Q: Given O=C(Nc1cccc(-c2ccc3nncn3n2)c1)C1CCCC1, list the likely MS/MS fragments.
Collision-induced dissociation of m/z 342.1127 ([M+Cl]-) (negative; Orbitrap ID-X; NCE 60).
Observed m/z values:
strong (>30%): 119.0363 210.0781 306.1368
